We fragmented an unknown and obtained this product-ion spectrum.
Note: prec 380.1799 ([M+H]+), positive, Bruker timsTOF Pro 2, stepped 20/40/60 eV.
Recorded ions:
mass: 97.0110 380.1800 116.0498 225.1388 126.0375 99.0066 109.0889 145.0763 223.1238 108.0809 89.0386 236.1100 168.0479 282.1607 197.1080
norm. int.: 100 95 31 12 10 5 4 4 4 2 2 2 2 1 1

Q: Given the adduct [M+H]+, what is the neutral mass? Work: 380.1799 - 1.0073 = 379.1726 Da.
The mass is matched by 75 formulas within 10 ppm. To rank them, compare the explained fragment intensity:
C19H26FN3O2S -0.9 ppm, 99%
C12H23F2N9OS +3.1 ppm, 97%
C22H25N3OS +2.1 ppm, 96%
Tie-break: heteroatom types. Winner C22H25N3OS (+2.1 ppm, RDBE 12); runner-up C19H26FN3O2S needs more element kinds.
The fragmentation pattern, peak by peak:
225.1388 C15H17N2+, loss of C7H9NOS
223.1238 C15H15N2+, loss of C7H11NOS
145.0763 C9H9N2+, loss of C13H17NOS
126.0375 C6H8NS+, loss of C16H18N2O
116.0498 C8H6N+, loss of C14H20N2OS
109.0889 C7H11N+, loss of C15H15N2OS
97.0110 C5H5S+, loss of C17H21N3O
Which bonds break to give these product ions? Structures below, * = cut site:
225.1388 *C1CC12CCN(Cc1ccc(C#N)cc1)CC2
223.1238 *C1CC12CCN(Cc1ccc(C#N)cc1)CC2
116.0498 *Cc1ccc(C#N)cc1
109.0889 *C1CC12CCN(*)CC2
The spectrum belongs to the C22H25N3OS compound CC(=O)N(Cc1ccsc1)C1CC12CCN(Cc1ccc(C#N)cc1)CC2.
